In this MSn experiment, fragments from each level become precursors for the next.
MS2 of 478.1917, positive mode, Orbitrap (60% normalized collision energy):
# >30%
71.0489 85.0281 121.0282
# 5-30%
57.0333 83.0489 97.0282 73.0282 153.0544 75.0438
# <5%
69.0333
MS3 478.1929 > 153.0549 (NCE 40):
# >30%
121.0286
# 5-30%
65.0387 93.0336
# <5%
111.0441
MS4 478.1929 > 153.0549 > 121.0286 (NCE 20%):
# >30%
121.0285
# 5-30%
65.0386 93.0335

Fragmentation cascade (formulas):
C20H32NO12+ -(C12H23NO9)-> C8H9O3+ -(CH4O)-> C7H5O2+
- Selected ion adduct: [M+NH4]+
- Predicted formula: C20H28O12
- Structure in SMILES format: COC(=O)c1ccccc1OC1OC(CO)C(O)C(O)C1OC1OC(C)C(O)C(O)C1O
